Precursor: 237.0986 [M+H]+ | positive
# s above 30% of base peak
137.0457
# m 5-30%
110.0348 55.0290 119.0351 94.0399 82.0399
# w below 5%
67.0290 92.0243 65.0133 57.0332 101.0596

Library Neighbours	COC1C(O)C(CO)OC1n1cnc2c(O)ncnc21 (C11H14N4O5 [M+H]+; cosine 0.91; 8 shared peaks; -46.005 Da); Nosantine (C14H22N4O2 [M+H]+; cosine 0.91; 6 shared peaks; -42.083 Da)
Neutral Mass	236.0909
Candidate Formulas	C10H12N4O3 (+1.6 ppm), C8H14F2N4S (+2.5 ppm), C7H13FN4O4 (-3.2 ppm), C10H20O2S2 (+3.6 ppm)
Formula	C10H12N4O3
Fragments	137.0457 C5H5N4O+, 119.0351 C5H3N4+, 57.0332 C3H5O+
Class	Purine nucleosides / Purine 2,3-dideoxyribonucleosides
Groups	alcohol, imidazole, pyrimidine
Smiles	O=c1nc[nH]c2c1ncn2C1CCC(CO)O1
Name	didanosine
Instrument	Orbitrap ID-X, MSn scans merged into one pseudo-MS2
Collision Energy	stepped or merged NCE 15/20/40/60
